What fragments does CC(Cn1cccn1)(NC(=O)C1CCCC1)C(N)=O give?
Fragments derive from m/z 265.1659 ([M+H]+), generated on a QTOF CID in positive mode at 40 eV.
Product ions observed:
Intense, > 30 %	69.0706, 124.0874
Moderate, 5–30 %	96.0813, 97.0765, 107.0609, 152.1075
Faint, ≤ 5 %	81.0456, 81.0704, 85.0292, 97.0660, 135.0551
CCS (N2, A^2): 160.1
